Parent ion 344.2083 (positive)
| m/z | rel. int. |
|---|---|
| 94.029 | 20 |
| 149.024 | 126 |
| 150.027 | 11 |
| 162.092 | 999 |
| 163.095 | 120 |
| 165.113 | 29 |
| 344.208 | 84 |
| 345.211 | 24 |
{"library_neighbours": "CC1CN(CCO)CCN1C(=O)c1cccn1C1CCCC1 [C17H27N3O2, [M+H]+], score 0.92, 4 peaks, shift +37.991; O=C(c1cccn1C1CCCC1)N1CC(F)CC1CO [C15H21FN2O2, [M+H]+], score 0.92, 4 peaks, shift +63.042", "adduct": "[M+H]+", "neutral_mass": "343.2008", "formula": "C18H25N5O2", "fragments": "162.092 C10H12NO+, 149.024 C6H3N3O2+", "groups": "amide, alcohol, piperidine", "smiles": "O=C(c1cccn1C1CCCC1)N1CCCC(O)(Cn2ccnn2)C1", "name": "1-(1-cyclopentyl-1H-pyrrole-2-carbonyl)-3-[(1H-1,2,3-triazol-1-yl)methyl]piperidin-3-ol", "instrument": "Bruker timsTOF Pro 2", "collision_energy": "20 eV", "ccs": "179.2"}
